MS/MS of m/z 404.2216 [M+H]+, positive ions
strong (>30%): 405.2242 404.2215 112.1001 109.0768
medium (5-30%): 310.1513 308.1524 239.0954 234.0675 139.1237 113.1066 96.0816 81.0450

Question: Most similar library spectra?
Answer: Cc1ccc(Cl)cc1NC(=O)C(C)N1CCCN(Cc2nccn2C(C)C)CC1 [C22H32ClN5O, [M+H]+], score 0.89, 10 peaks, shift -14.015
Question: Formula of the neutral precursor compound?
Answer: C21H30ClN5O
Question: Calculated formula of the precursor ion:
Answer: C21H31ClN5O+
Question: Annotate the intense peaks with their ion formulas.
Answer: 308.1524 C16H23ClN3O+; 112.1001 C6H12N2+; 109.0768 C6H9N2+
Question: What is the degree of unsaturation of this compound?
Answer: 9
Question: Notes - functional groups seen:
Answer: amide; tertiary amine; benzene ring; imidazole; aryl chloride
Question: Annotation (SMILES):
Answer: C(=O)(Nc1cccc(Cl)c1C)C(C)N1CCCN(Cc2nccn2CC)CC1
Question: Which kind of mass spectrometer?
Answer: Bruker timsTOF Pro 2
Question: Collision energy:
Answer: stepped 20/40/60 eV
Question: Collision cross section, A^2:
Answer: 197.8
